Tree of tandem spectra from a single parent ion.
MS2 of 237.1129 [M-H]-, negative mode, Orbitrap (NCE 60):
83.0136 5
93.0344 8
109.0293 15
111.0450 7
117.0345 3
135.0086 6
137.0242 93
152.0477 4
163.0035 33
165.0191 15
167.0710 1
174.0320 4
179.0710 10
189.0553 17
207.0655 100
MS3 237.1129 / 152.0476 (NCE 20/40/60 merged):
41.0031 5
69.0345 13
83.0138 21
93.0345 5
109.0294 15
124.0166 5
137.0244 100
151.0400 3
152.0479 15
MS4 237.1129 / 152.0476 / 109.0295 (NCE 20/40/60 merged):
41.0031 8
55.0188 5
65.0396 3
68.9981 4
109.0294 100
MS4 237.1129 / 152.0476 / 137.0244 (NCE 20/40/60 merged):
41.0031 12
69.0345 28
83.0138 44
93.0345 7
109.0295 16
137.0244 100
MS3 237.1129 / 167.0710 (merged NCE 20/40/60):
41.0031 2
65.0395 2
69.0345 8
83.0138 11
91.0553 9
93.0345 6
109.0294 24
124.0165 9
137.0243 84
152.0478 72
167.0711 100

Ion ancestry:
C13H17O4-, minus C5H9O gives C8H8O3-, minus C2H3O gives C6H5O2-
C13H17O4-, minus C5H9O gives C8H8O3-, minus CH3 gives C7H5O3-
C13H17O4-, minus C4H6O gives C9H11O3-
1. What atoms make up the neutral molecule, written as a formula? C13H18O4
2. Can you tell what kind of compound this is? Organooxygen compounds / Carbonyl compounds
3. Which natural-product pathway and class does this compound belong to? Polyketides > Phloroglucinols
4. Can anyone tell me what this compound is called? Deoxyphomalone
5. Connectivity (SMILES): CCCC(=O)c1c(OC)cc(O)c(CC)c1O
6. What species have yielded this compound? Leptosphaeria etheridgei
